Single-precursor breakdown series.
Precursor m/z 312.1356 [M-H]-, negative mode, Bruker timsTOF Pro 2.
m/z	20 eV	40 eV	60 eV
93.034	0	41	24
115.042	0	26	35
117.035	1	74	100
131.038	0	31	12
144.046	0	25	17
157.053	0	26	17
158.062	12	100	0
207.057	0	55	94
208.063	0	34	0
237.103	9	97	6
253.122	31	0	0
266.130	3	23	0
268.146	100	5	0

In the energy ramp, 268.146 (C16H18N3O-) starts as the base peak and 117.035 (C8H5O-) ends as it.
fragments	268.146 C16H18N3O-; 266.130 C16H16N3O-; 237.103 C15H13N2O-; 158.062 C10H8NO-; 157.053 C10H7NO-; 144.046 C9H6NO-; 117.035 C8H5O-
formula	C17H19N3O3
smiles	CCn1cc(CN(C)Cc2c(C(=O)O)oc3ccccc23)cn1
